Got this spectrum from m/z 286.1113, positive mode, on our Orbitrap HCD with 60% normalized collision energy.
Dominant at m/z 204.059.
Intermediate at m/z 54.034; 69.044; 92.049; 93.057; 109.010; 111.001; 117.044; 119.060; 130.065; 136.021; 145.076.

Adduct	[M+H-H2O]+
Formula	C14H17N5OS
Name	2-[3-(4-methyl-1H-pyrazol-1-yl)propanoyl]-N-phenylhydrazinecarbothioamide
Smiles	Cc1cnn(CCC(=O)NNC(=S)Nc2ccccc2)c1
